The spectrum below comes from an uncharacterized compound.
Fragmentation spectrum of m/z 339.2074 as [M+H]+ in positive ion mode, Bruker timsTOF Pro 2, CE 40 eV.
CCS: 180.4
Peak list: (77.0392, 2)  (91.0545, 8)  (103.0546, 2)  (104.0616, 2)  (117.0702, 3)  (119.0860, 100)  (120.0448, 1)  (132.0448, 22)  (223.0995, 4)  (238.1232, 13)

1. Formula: C21H26N2O2
2. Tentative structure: Cc1ccc(C)c(CNc2ccccc2C(=O)N2CCCC(O)C2)c1
